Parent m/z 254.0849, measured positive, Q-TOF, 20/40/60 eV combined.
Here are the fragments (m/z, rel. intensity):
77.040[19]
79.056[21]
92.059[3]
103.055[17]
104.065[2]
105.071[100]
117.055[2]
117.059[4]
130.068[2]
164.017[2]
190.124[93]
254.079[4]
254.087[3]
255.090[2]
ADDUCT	[M+H-NH3]+
FORMULA	C12H18N2O3S
SMILES	c1ccc(CS(=O)(=O)N2CCOCC2)c(CN)c1
